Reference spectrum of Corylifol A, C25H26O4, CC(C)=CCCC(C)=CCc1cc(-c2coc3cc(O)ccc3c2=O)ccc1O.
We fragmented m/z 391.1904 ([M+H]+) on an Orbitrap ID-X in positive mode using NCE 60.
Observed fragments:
69.0698 / 54 | 81.0698 / 31 | 137.0235 / 49 | 165.0702 / 38 | 183.0808 / 46 | 211.0759 / 23 | 239.0708 / 100 | 267.0657 / 71
